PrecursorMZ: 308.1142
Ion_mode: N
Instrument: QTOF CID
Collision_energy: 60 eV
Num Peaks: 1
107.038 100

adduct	[M-H]-
formula	C16H15N5O2
precursor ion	C16H14N5O2-
smiles	Cc1cccc(Oc2ccc(NC(=O)Cn3cnnn3)cc2)c1
